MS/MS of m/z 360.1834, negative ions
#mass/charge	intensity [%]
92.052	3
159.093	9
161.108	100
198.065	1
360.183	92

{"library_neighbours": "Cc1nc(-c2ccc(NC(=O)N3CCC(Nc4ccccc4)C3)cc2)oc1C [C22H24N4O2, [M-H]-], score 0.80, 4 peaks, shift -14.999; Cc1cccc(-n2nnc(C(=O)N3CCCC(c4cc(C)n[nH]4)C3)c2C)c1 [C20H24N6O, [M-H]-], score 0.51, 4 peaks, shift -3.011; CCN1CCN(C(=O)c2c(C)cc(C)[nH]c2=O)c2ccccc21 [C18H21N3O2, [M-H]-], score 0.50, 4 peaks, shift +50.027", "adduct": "[M-H]-", "neutral_mass": "361.1903", "formula": "C21H23N5O", "precursor_ion": "C21H22N5O-", "fragments": "161.108 C10H13N2-, 159.093 C10H11N2-", "smiles": "C(=O)(Nc1cnn(-c2ccccc2)c1C)N1CCC(Nc2ccccc2)C1", "instrument": "Bruker timsTOF Pro 2", "collision_energy": "20 eV", "ccs": "194.7"}
